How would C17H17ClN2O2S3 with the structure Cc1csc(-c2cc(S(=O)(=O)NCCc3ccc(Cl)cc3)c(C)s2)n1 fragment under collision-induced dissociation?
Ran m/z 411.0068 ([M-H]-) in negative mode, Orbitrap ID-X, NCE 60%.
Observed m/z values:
305.004 7
302.988 45
194.011 14
165.979 6
152.027 100
125.016 26
79.981 16
64.970 15
